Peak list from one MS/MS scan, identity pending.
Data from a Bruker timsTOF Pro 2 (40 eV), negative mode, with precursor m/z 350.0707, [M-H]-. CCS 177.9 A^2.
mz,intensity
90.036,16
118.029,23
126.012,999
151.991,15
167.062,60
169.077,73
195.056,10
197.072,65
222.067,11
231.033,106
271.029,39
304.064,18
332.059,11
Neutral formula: C19H14ClN3O2. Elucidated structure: O=C(Nc1ccccc1C(=O)Nc1cccc(Cl)c1)c1ccccn1. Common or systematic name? N-{2-[(3-chlorophenyl)carbamoyl]phenyl}pyridine-2-carboxamide.
